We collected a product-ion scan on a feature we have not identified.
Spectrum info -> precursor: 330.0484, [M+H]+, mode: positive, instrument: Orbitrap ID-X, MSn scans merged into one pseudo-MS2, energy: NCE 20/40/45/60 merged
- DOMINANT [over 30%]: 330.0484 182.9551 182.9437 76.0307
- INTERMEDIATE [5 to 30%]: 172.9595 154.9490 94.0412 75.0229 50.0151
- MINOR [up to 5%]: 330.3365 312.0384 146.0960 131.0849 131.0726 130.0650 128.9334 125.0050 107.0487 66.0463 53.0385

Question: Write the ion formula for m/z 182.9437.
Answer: C7H4BrO+
Question: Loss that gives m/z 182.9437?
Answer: C10H13N
Question: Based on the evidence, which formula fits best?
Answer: C17H16BrNO
Question: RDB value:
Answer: 10
Question: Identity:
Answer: 4-bromo-N-(5,6,7,8-tetrahydronaphthalen-1-yl)benzamide
Question: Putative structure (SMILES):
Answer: O=C(Nc1cccc2c1CCCC2)c1ccc(Br)cc1
